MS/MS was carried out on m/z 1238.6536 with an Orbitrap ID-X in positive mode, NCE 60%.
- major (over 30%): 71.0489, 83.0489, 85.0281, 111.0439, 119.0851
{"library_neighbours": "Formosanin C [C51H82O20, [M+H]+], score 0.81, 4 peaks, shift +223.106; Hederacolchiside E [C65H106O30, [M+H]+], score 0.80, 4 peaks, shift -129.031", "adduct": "[M+NH4]+", "neutral_mass": "1220.6190", "formula": "C59H96O26", "class": "Prenol lipids / Terpene glycosides", "groups": "ester; alcohol; glycoside", "smiles": "CC1OC(OC2C(O)COC(OC3C(C)OC(OC4C(OC(=O)C56CCC(C)(C)CC5C5=CCC7C8(C)CC(O)C(OC9OC(C)C(O)C(O)C9O)C(C)(CO)C8CCC7(C)C5(C)CC6O)OC(C)C(O)C4O)C(O)C3O)C2O)C(O)C(O)C1O", "reported_from": "Bellis perennis, Aster bellidiastrum"}
